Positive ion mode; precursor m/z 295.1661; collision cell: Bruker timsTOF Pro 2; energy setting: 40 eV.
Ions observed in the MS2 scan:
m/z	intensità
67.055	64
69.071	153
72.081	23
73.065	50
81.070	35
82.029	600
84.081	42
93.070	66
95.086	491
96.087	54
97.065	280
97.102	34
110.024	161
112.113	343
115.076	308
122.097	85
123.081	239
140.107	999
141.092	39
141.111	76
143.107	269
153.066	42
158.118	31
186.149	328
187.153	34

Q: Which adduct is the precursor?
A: [M+H]+
Q: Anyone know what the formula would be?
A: C15H22N2O4
Q: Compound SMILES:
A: CCOC(=O)C1CCC(C)N(C(=O)Cc2ccon2)C1C
